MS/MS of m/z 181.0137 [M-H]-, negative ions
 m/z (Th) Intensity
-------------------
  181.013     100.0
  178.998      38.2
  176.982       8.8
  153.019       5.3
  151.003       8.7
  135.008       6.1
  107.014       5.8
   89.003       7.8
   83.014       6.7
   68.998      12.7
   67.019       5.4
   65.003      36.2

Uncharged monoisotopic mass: 182.0215. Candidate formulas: C6H8F2O2S (-1.8 ppm), C8H6O5 (-3.0 ppm), C9H7FOS (+4.5 ppm). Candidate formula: C8H6O5. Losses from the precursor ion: CO (carbon monoxide) to 153.019, CH2O (formaldehyde) to 151.003. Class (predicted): Benzenoids > Phenols. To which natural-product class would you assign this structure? Polyketides / Phloroglucinols. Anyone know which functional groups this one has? aldehyde, phenol, benzene ring. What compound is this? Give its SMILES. Oc1c(C=O)c(O)cc(O)c1C=O. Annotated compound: 2,4,6-Trihydroxyisophthalaldehyde. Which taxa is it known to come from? Eucalyptus globulus, Bruguiera sexangula, Bruguiera exaristata. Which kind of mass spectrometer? Orbitrap ID-X, MSn scans merged into one pseudo-MS2. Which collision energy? merged NCE 20/40/45/60.
